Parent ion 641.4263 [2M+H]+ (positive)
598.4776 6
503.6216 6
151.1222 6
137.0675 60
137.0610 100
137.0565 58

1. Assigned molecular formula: C18H28N2O3
2. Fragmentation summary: 137.0610 C8H9O2+
3. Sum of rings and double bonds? 6
4. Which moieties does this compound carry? amide; methoxy; primary amine; benzene ring
5. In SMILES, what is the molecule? COc1cc(CNC(=O)CC(C)(C)N)ccc1OC1CCCC1
6. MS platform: Bruker timsTOF Pro 2
7. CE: 60 eV
8. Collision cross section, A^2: 263.7
